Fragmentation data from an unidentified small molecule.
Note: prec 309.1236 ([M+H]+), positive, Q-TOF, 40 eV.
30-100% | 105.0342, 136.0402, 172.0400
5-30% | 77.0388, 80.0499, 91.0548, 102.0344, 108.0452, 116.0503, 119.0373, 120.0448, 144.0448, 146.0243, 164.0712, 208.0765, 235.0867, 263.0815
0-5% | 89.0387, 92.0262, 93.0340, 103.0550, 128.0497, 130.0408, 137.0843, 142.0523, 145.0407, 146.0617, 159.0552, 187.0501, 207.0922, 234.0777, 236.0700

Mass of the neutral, [M+H]+ basis: 309.1236 - 1.0073 = 308.1163 Da
Candidates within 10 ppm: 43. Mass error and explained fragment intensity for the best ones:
C18H16N2O3 +0.8 ppm, 100%
C13H17ClN6O +3.5 ppm, 97%
C12H17N6O2P +4.1 ppm, 100%
C11H13FN8O2 +5.8 ppm, 100%
Fragment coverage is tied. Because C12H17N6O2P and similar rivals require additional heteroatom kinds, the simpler C18H16N2O3 is chosen (+0.8 ppm; RDBE 12).
Top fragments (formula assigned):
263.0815 C16H11N2O2+, loss of ethanol (C2H6O)
172.0400 C10H6NO2+, loss of C8H11NO
164.0712 C9H10NO2+, loss of C9H7NO
146.0243 C8H4NO2+, loss of C10H13NO
136.0402 C7H6NO2+, loss of C11H11NO
116.0503 C8H6N+, loss of C10H11NO3
108.0452 C6H6NO+, loss of C12H11NO2
105.0342 C7H5O+, loss of C11H12N2O2
77.0388 C6H5+, loss of C12H12N2O3; phenyl
Structural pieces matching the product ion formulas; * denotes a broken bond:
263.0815 *c1ccccc1NC(=O)c1cc(-c2ccccc2)on1
172.0400 *C(=O)c1cc(-c2ccccc2)on1
164.0712 *C(=O)Nc1ccccc1OCC
146.0243 *COc1ccccc1NC(*)=O
Correct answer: c1cccc(-c2cc(C(=O)Nc3ccccc3OCC)no2)c1 with formula C18H16N2O3
